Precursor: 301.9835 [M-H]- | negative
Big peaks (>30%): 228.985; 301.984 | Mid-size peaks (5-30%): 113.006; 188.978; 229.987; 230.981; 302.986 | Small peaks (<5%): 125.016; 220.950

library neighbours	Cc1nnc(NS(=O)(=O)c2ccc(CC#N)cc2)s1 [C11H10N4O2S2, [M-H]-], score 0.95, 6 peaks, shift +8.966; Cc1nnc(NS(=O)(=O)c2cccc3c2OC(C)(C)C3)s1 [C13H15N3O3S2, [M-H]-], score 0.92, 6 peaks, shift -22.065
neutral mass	302.9903
candidate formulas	C10H10ClN3O2S2 (+1.6 ppm), C14H7FNO2PS (-3.8 ppm), C5H10ClF3NO6P (+7.1 ppm), C9H7FN3O4PS (+9.5 ppm); 57 CHNOPSFCl formulas within 10 ppm
formula	C10H10ClN3O2S2
fragments	188.978 C7H6ClO2S-
smiles	Cc1ccc(S(=O)(=O)Nc2nnc(C)s2)c(Cl)c1
name	2-chloro-4-methyl-N-(5-methyl-1,3,4-thiadiazol-2-yl)benzene-1-sulfonamide
instrument	Bruker timsTOF Pro 2
collision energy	20 eV
ccs	163.8
